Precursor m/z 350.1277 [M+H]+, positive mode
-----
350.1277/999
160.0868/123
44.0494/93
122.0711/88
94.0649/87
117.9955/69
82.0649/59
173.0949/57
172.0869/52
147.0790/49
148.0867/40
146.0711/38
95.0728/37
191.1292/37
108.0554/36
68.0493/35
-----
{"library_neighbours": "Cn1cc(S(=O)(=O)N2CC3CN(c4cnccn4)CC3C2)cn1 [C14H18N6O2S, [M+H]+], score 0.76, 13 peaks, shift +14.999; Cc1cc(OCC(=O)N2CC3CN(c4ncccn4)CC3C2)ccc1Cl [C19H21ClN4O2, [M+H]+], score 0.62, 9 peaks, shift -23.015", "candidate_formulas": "C15H19N5O3S (-1.3 ppm), C13H13F2N9O (-2.0 ppm), C14H23NO7S (+2.6 ppm), C14H24Cl2F3NO (+4.9 ppm); 38 CHNOPSFCl formulas within 5 ppm", "formula": "C15H19N5O3S", "smiles": "Cc1noc(C)c1S(=O)(=O)N1CC2CN(c3cnccn3)CC2C1", "instrument": "Orbitrap ID-X", "collision_energy": "merged NCE 20/45/60"}
